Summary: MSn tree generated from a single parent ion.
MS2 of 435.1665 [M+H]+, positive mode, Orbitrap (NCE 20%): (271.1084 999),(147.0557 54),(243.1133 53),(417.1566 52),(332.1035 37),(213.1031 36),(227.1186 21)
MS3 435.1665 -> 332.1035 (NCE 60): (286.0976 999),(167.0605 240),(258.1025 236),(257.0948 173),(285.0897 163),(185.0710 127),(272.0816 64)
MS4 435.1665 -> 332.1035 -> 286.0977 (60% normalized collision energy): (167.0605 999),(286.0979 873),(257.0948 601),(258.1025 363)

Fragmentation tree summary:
C23H23N4O5+ -(C4H9NO2)-> C19H14N3O3+ -(CH2O2)-> C18H12N3O+
{"formula": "C23H22N4O5", "class": "Organoheterocyclic compounds > Diazanaphthalenes > Benzodiazines", "smiles": "c1ccc2c(=O)n(C(CC3(O)c4ccccc4N4C(=O)C(C)(C)NC43)C(=O)O)cnc2c1", "name": "Tryptoquivaline Q"}
